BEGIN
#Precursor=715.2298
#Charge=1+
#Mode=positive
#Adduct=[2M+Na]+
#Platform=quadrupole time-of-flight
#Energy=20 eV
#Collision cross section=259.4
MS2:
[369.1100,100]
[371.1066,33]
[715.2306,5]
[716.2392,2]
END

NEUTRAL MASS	346.1197
FORMULA	C17H19ClN4O2
